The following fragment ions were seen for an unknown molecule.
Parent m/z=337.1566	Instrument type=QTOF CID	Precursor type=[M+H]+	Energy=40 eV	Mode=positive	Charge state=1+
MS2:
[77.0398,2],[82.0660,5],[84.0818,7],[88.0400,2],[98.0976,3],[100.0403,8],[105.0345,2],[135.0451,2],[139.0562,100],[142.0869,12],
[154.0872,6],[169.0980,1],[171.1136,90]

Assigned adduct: [M+H]+. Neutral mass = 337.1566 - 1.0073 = 336.1493 Da.
formula_candidates=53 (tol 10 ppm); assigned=C17H21FN2O4; error=+2.3 ppm; rdbe=8
Proposed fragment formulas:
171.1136 C8H15N2O2+, loss of C9H7FO2
142.0869 C7H12NO2+, loss of C10H10FNO2
139.0562 C8H8FO+, loss of C9H14N2O3
100.0403 C4H6NO2+, loss of C13H16FNO2
84.0818 C5H10N+, loss of C12H12FNO4
82.0660 C5H8N+, loss of C12H14FNO4
Conclusion: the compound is COc1ccc(CC(=O)N2CCC(CN3CCOC3=O)C2)cc1F, formula C17H21FN2O4.
Note: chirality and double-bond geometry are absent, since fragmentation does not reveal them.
